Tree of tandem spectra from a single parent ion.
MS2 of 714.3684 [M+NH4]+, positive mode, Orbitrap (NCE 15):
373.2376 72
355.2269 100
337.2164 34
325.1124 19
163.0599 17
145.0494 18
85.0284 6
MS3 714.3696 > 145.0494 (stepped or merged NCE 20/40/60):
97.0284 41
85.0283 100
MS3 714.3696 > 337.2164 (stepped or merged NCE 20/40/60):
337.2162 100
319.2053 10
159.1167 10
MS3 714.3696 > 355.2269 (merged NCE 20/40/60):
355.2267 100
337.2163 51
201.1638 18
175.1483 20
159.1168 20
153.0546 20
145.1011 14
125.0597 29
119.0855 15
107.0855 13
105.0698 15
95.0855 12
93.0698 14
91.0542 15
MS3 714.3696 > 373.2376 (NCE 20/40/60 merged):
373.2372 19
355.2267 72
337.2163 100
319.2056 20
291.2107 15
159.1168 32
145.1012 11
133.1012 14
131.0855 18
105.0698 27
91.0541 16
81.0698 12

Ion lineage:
C35H56NO14+ -(C29H47NO10)-> C6H9O4+
C35H56NO14+ -(C12H27NO12)-> C23H29O2+
C35H56NO14+ -(C12H25NO11)-> C23H31O3+
C35H56NO14+ -(C12H23NO10)-> C23H33O4+
Formula: C35H52O14
Class: Steroidal glycosides
Name: Xysmalorin
Smiles: CC12CCC(OC3OC(CO)C(O)C(O)C3OC3OC(CO)C(O)C(O)C3O)CC1=CCC1C2CCC2(C)C(C3=CC(=O)OC3)CCC12O
